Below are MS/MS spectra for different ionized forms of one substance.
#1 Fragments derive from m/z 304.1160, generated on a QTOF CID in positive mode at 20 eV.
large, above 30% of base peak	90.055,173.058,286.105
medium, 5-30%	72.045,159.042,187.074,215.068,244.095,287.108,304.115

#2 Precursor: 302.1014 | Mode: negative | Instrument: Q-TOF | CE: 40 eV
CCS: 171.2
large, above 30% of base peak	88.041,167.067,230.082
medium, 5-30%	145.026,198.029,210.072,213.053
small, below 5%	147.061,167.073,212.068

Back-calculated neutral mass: 303.1087 from 304.1160 as [M+H]+, 303.1087 from 302.1014 as [M-H]-.
{"formula": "C14H16F3NO3", "fragments": "from the [M-H]- precursor, 213.053 C11H8F3O-, 167.067 C10H9F2-, 147.061 C10H8F-, 145.026 C7H4F3-, 88.041 C3H6NO2-", "name": "3-{3-[4-(trifluoromethyl)phenyl]butanamido}propanoic acid", "smiles": "CC(CC(=O)NCCC(=O)O)c1ccc(C(F)(F)F)cc1"}
